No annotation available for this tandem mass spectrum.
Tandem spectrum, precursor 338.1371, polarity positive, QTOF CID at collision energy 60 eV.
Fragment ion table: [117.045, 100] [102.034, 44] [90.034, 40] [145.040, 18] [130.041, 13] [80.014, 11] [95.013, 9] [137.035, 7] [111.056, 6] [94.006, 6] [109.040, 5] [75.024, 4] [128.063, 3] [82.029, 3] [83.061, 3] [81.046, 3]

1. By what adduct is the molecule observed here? [M+H]+
2. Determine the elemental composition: C16H15N7O2
3. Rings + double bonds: 13
4. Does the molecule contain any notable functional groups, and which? amide, benzene ring
5. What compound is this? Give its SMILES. Cn1nc(C(=O)Nc2cccc(-c3nnnn3C3CC3)c2)ccc1=O
6. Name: N-[3-(1-cyclopropyl-1H-1,2,3,4-tetrazol-5-yl)phenyl]-1-methyl-6-oxo-1,6-dihydropyridazine-3-carboxamide
